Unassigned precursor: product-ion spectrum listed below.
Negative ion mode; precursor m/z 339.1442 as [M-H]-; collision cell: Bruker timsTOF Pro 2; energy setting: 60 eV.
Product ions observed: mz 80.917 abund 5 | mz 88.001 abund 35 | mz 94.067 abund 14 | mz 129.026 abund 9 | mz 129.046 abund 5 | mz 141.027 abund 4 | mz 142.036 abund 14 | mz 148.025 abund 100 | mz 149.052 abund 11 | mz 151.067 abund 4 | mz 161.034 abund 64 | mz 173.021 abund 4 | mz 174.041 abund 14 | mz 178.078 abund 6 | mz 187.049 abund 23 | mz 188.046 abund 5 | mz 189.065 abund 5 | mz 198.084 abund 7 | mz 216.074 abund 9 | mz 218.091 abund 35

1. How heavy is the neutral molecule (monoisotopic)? 340.1511
2. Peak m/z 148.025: C5H3F3N2-
3. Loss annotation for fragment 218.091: C7H7NO
4. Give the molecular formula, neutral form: C16H19F3N4O
5. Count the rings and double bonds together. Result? 8
6. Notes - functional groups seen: amide, piperidine, imidazole, trifluoromethyl
7. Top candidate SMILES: O=C(c1c(C)ccn1C)N1CCCC(c2ncc(C(F)(F)F)[nH]2)C1
